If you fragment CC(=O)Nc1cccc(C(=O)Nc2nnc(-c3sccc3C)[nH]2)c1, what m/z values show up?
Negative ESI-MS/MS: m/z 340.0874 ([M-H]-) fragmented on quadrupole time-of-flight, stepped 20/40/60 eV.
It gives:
340.087 (100, C16H14N5O2S-), 205.020 (81, C8H5N4OS-), 298.078 (79, C14H12N5OS-), 179.041 (21, C7H7N4S-), 159.057 (8, C9H7N2O-), 117.045 (3, C7H5N2-)
